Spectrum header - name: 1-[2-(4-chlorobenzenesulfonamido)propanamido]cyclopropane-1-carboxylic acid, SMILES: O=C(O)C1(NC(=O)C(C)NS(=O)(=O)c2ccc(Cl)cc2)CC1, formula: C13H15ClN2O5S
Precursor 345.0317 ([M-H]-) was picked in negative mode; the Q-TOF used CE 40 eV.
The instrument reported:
S > 30 %: m/z 110.9998	174.9627	189.9733
M 5–30 %: m/z 100.0397	126.0110	126.9948	215.9889
W ≤ 5 %: m/z 169.0611
